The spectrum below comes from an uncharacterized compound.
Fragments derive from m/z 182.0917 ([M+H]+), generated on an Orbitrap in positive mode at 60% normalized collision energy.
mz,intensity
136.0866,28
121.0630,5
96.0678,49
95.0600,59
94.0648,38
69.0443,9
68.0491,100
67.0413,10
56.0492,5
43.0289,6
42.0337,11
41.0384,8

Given [M+H]+, one obtains M = 182.0917 - 1.0073 = 181.0844 Da.
No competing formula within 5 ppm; C8H11N3O2 fits at -3.9 ppm with RDBE 5.
What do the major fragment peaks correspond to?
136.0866 C7H10N3+, loss of formic acid (or H2O + CO) (CH2O2)
121.0630 C6H7N3+, loss of C2H5O2
41.0384 C3H5+, loss of C5H7N3O2
Formula C8H11N3O2 - structure Cn1nc(C2CC2)nc1CC(=O)O.
